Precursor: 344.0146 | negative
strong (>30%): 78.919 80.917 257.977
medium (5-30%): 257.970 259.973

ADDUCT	[M-H]-
FORMULA	C13H16BrNO5
FRAGMENTS	257.977 C9H9BrNO3-, 78.919 Br-
DIAGNOSTIC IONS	78.919 = bromide
SMILES	COc1cc(C(=O)NCC(C)C(=O)O)cc(OC)c1Br
INSTRUMENT	Bruker timsTOF Pro 2
COLLISION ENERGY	40 eV
CCS	174.6
